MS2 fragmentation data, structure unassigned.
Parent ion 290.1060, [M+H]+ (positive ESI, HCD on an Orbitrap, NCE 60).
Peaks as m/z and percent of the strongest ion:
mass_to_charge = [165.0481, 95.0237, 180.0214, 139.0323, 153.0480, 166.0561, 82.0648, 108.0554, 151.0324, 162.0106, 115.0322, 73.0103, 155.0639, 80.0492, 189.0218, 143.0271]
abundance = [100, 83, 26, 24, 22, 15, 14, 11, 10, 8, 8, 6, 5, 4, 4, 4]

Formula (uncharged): C13H15N5OS. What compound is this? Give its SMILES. Cc1cn2c(CN(C)C(=O)c3cn[nH]c3)c(C)nc2s1.
